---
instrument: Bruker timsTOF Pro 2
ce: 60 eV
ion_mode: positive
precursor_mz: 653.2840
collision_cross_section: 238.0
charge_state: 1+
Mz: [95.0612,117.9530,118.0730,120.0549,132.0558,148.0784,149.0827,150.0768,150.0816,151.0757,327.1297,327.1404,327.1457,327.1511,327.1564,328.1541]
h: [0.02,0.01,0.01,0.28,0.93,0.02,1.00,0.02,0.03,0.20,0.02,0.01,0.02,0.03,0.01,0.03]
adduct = [2M+H]+
formula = C17H18N4O3
smiles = COc1ccc(CC(=O)NCc2nnc3ccccn23)cc1OC
